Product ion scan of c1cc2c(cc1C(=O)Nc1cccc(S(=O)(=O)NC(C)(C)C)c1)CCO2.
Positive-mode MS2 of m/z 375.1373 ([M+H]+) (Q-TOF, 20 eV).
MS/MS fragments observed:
strong (>30%): 319.076 [C15H15N2O4S+]
medium (5-30%): 147.044 [C9H7O2+] 196.075 [C13H10NO+] 238.087 [C15H12NO2+] 302.050 [C15H12NO4S+]
weak (<5%): 320.058
CCS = 213.6
